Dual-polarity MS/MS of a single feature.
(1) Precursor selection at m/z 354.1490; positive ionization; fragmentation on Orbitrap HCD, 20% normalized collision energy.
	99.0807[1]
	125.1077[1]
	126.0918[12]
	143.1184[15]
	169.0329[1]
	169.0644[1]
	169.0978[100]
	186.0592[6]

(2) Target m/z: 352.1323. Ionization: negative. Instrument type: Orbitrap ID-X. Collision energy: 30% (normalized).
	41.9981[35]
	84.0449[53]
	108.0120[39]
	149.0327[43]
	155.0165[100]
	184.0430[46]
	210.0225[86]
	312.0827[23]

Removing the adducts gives 353.1417 from 354.1490 as [M+H]+; 353.1396 from 352.1323 as [M-H]-.
formula: C16H23N3O4S
fragments: from the [M+H]+ precursor, 186.0592 C8H12NO2S+; 169.0978 C8H13N2O2+; 143.1184 C7H15N2O+; 126.0918 C7H12NO+
smiles: c1(CNC(=O)NC(C)CN2CCCC2=O)ccc(S(C)(=O)=O)cc1
